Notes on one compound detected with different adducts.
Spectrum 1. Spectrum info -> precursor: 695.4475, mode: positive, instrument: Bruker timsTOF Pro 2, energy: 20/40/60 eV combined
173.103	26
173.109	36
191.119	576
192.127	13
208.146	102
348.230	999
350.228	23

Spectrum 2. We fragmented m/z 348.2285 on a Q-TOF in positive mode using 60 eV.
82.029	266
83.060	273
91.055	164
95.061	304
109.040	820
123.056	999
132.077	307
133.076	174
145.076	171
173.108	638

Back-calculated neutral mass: 347.2201 from 695.4475 as [2M+H]+, 347.2212 from 348.2285 as [M+H]+.
formula: C19H29N3O3
fragments: from the [2M+H]+ precursor, 348.230 C19H30N3O3+; 208.146 C11H18N3O+; 191.119 C11H15N2O+; 173.109 C11H13N2+
smiles: Cn1cc(C(=O)NC2CCOC3(CCOC3)C2)c(C2CCCCC2)n1
